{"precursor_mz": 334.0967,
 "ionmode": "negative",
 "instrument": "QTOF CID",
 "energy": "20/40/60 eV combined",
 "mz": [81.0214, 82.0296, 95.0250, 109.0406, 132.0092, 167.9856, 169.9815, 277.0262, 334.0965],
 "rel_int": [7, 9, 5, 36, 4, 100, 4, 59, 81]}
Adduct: [M-H]-
Formula: C16H18ClN3O3
Name: N-[3-chloro-4-(2-methylpropoxy)phenyl]-2-(2-oxo-1,2-dihydropyrimidin-1-yl)acetamide
Smiles: CC(C)COc1ccc(NC(=O)Cn2cccnc2=O)cc1Cl
